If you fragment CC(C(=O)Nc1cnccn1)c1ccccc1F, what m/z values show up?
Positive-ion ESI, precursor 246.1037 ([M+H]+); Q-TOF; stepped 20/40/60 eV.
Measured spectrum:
strong (>30%): 96.0560 [C4H6N3+] 246.1044 [C13H13FN3O+]
medium (5-30%): 77.0388 [C6H5+] 103.0547 [C8H7+] 123.0609 [C8H8F+]
weak (<5%): 69.0448 97.0410
